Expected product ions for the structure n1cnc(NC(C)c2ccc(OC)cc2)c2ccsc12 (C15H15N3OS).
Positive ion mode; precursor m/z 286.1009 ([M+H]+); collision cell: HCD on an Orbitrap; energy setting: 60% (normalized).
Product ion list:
m/z (Th): 77.039 79.054 91.054 95.049 103.054 105.070 120.057 135.001 135.080 152.028
Abundance: 2 35 3 9 31 100 16 17 98 65
label: [C6H5+] [C6H7+] [C7H7+] [C6H7O+] [C8H7+] [C8H9+] [C8H8O+] [C6H3N2S+] [C9H11O+] [C6H6N3S+]
